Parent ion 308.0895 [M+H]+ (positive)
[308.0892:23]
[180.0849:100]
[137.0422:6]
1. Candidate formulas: C10H14FN3O7 (+2.1 ppm), C19H14FNS (-2.8 ppm), C14H17N3OS2 (+3.0 ppm), C9H9F4N7O (+5.7 ppm), C18H13NO4 (-7.3 ppm); 57 CHNOPSFCl formulas within 10 ppm
2. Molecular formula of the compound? C14H17N3OS2
3. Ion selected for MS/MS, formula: C14H18N3OS2+
4. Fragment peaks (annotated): 180.0849 C10H14NS+; 137.0422 C8H9S+
5. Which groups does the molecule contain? amide; tertiary amine; pyrrolidine; thiophene; thiazole
6. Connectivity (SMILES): CC(C(=O)Nc1nccs1)N1CCCC1c1ccsc1
7. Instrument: Bruker timsTOF Pro 2
8. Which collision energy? 20 eV
9. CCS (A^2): 168.3
